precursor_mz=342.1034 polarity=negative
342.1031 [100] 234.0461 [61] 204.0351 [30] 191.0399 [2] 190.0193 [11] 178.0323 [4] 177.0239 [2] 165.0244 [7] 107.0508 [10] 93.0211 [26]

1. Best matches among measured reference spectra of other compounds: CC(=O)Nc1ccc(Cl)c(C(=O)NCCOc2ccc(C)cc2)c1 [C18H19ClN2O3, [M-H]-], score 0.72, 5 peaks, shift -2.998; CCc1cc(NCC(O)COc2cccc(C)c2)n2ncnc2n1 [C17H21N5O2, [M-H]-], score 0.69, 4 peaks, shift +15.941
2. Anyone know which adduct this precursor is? [M-H]-
3. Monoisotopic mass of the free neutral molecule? 343.1103
4. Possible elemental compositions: C12H20ClF2N3O4 (-1.1 ppm), C16H17N5O2S (+1.1 ppm), C14H27Cl2NO2S (-9.6 ppm); 69 CHNOPSFCl formulas within 10 ppm
5. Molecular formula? C16H17N5O2S
6. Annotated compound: 4-methyl-N-[2-(3-methylphenoxy)ethyl]-2-(4H-1,2,4-triazol-3-yl)-1,3-thiazole-5-carboxamide
7. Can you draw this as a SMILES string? Cc1cccc(OCCNC(=O)c2sc(-c3nnc[nH]3)nc2C)c1
8. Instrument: Bruker timsTOF Pro 2
9. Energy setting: 20/40/60 eV combined
10. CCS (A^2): 186.1
